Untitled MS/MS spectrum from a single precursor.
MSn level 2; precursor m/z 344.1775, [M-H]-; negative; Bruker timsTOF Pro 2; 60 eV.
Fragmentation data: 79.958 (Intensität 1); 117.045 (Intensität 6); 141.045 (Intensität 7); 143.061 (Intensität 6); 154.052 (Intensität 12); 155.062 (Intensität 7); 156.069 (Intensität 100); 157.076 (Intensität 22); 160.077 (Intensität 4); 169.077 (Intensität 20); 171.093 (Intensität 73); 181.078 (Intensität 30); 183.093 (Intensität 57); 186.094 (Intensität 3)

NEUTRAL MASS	345.1841
PRECURSOR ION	C22H22N3O-
FRAGMENTS	183.093 C12H11N2-, 181.078 C12H9N2-, 171.093 C11H11N2-, 169.077 C11H9N2-, 157.076 C10H9N2-, 156.069 C10H8N2-, 154.052 C10H6N2-, 141.045 C9H5N2-
FORMULA	C22H23N3O
RDBE	13
GROUPS	amide, benzene ring, piperidine, imidazole
SMILES	O=C(c1ccc2c(c1)CCC2)N1CCC(c2nc3ccccc3[nH]2)CC1
NAME	2-[1-(2,3-dihydro-1H-indene-5-carbonyl)piperidin-4-yl]-1H-1,3-benzodiazole
